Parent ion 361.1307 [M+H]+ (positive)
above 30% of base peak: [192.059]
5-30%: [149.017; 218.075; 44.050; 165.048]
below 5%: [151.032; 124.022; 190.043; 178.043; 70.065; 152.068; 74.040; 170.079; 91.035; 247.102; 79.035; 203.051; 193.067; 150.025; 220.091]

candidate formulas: C15H19F3N4OS (+0.7 ppm), C19H21ClN2O3 (-1.8 ppm), C12H26ClFN4OS2 (+3.8 ppm); 52 CHNOPSFCl formulas within 5 ppm
formula: C15H19F3N4OS
rdbe: 7
smiles: C(N1CCN(c2ncnc3sc(C)cc23)CC1)C(C)(O)C(F)(F)F
instrument: Orbitrap ID-X
collision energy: NCE 60%
